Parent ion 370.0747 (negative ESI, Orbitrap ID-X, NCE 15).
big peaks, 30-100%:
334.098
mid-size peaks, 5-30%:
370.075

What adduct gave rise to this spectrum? [M+Cl]-
Give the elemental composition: C14H17N5O3S
The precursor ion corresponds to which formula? C14H17ClN5O3S-
Canonical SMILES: n1(-c2ccc(C(=O)NC(CCSC)C(=O)OC)cc2)cnnn1
